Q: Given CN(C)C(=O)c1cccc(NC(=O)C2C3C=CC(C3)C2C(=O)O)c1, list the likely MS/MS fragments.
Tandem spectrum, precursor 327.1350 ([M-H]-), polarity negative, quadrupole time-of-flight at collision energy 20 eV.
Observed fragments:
119.0496	4 C8H7O-
163.0397	25 C9H7O3-
163.0876	24 C9H11N2O-
217.0976	67 C12H13N2O2-
261.0881	100 C13H13N2O4-
283.1443	12 C17H19N2O2-
309.1256	6 C18H17N2O3-
327.1344	38 C18H19N2O4-
CCS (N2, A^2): 248.6
